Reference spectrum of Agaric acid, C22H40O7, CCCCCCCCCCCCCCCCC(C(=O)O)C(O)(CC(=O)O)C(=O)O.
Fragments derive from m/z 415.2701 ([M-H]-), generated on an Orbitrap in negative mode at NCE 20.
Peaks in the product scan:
87.008 34; 130.998 3; 281.284 13; 309.279 6; 311.258 11; 335.258 55; 353.268 4; 415.269 100
